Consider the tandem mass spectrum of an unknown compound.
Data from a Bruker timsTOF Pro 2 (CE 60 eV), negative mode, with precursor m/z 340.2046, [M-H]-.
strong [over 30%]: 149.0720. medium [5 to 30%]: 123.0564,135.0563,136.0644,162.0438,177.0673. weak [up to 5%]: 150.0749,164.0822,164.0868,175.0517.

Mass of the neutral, [M-H]- basis: 340.2046 + 1.0073 = 341.2119 Da
Tolerance 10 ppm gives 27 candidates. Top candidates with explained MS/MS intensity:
C17H28FN3O3 +1.2 ppm, 95%
C20H27N3O2 +4.5 ppm, 97%
C17H31N3O2S -5.3 ppm, 96%
C13H24FN9O +9.1 ppm, 83%
Rather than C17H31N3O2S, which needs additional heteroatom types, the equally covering C20H27N3O2 is selected (+4.5 ppm, RDBE 9).
With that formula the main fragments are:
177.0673 C9H9N2O2-, loss of C11H17N
162.0438 C8H6N2O2-, loss of C12H20N
149.0720 C8H9N2O-, loss of C12H17NO
136.0644 C7H8N2O-, loss of C13H18NO
135.0563 C7H7N2O-, loss of C13H19NO
123.0564 C6H7N2O-, loss of C14H19NO
Assign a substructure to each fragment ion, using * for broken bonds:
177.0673 *C(=O)CCc1c(C)nc(C)[nH]c1=O
149.0720 *CCc1c(C)nc(C)[nH]c1=O
136.0644 *Cc1c(C)nc(C)[nH]c1=O
135.0563 *Cc1c(C)nc(C)[nH]c1=O
So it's Cc1nc(C)c(CCC(=O)NC(C)C(C)(C)c2ccccc2)c(=O)[nH]1, which fits C20H27N3O2.
